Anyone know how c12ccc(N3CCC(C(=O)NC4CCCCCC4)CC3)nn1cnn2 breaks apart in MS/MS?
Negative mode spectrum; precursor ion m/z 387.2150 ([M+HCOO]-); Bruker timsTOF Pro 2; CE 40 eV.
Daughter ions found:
[342.210,22] | [341.211,100] | [202.110,146] | [134.047,999] | [119.037,92]
Ion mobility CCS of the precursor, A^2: 203.8
